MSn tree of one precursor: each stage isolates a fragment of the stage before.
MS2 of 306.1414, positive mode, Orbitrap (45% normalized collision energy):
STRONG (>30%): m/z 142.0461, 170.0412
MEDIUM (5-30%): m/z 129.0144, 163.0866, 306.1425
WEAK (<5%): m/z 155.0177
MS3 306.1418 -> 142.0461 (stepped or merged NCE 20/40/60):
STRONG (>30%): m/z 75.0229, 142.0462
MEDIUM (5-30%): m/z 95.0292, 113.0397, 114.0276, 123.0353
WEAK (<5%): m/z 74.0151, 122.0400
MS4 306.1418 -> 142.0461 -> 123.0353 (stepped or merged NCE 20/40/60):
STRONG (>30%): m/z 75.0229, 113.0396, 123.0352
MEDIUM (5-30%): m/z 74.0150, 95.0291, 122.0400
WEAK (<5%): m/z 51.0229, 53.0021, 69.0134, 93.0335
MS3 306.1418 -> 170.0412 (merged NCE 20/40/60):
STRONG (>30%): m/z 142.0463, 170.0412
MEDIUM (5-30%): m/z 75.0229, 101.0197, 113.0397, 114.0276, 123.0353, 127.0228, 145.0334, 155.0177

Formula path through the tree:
C16H18F2N3O+ -(C9H12N2O)-> C7H6F2N+
C16H18F2N3O+ -(C8H12N2)-> C8H6F2NO+
Q: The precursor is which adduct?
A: [M+H]+
Q: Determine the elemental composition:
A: C16H17F2N3O
Q: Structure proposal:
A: CN(C(=O)c1c2c(nn1C)CCCC2)c1cc(F)ccc1F
